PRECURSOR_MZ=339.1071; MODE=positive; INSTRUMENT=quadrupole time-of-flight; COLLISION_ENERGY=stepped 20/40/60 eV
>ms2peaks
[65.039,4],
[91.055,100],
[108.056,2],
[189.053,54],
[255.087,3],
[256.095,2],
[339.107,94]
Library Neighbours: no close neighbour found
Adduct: [M+H]+
Formula: C15H13F3N4O2
Diagnostic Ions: 91.055 = benzyl/tropylium
Smiles: Cn1ncc2c(=O)n(Cc3ccccc3OCC(F)(F)F)cnc21
Name: 1-methyl-5-{[2-(2,2,2-trifluoroethoxy)phenyl]methyl}-1H,4H,5H-pyrazolo[3,4-d]pyrimidin-4-one
